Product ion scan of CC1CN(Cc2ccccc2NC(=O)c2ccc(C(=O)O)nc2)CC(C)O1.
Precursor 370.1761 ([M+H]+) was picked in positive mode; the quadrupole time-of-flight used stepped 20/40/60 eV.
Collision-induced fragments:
ProductMz,Intensity,ion
106.029,0.26,C6H4NO+
132.045,0.60,C8H6NO+
133.077,0.28,C8H9N2+
211.087,1.00,C13H11N2O+
255.077,0.19,C14H11N2O3+
326.187,0.46,C19H24N3O2+
370.177,0.75,C20H24N3O4+
Collision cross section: 193.6
